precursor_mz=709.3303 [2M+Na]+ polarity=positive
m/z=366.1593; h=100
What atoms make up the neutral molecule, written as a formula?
C19H22FN3O2
Interpreted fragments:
366.1593 C19H22FN3NaO2+
Instrument:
Bruker timsTOF Pro 2
Energy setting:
40 eV
Collision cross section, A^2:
268.6
